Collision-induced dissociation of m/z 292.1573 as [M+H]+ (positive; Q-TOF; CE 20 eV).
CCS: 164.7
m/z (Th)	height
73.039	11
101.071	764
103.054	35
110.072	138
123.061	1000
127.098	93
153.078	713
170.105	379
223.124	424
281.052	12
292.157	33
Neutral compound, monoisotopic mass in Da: 291.1495
From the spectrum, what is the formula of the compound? C14H18FN5O
Q: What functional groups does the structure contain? urea, benzene ring, aryl fluoride
Candidate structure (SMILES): CC(NC(=O)NCCCn1cncn1)c1ccc(F)cc1
